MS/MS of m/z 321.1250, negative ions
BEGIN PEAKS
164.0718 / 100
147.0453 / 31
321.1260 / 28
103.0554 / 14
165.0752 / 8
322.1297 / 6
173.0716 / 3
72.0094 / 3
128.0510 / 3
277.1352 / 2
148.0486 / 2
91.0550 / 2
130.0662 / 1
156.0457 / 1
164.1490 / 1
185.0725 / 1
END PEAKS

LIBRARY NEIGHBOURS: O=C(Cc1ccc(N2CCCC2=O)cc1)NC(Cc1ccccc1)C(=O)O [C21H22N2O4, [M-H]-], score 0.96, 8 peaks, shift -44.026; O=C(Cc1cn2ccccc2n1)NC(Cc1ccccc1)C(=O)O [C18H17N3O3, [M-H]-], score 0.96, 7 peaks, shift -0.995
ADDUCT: [M-H]-
CANDIDATE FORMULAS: C19H18N2O3 (+1.7 ppm), C16H25ClF2S (-3.4 ppm), C14H27ClN2S2 (+5.8 ppm), C15H24ClFO4 (-7.6 ppm), C17H17F3N2O (+9.2 ppm); 48 CHNOPSFCl formulas within 10 ppm
FORMULA: C19H18N2O3
CLASS: Organic acids and derivatives / Carboxylic acids and derivatives
SMILES: O=C(Cc1c[nH]c2ccccc12)NC(Cc1ccccc1)C(=O)O
NAME: indole-3-acetyl-phenylalanine
INSTRUMENT: Bruker timsTOF Pro 2
COLLISION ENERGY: 20/40/60 eV combined
CCS: 179.6
